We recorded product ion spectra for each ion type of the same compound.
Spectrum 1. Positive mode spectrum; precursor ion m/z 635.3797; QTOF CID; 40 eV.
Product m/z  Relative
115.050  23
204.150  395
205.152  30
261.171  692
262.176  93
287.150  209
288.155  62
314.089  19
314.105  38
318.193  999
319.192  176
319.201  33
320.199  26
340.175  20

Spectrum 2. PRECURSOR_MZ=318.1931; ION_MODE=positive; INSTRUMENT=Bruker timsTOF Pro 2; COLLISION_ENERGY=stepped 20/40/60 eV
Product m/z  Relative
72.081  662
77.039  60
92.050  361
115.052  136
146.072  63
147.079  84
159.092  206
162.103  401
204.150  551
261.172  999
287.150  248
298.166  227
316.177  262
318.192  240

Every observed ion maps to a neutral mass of 317.1862 from 635.3797 as [2M+H]+; 317.1858 from 318.1931 as [M+H]+.
- Give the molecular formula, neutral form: C16H23N5O2
- Which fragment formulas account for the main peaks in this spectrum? from the [2M+H]+ precursor, 318.193 C16H24N5O2+; 287.150 C15H19N4O2+; 261.171 C14H21N4O+; 204.150 C12H18N3+
- Identify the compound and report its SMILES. C(=O)(CNC(=O)NC)Nc1ccc2ccn(CCN(C)C)c2c1
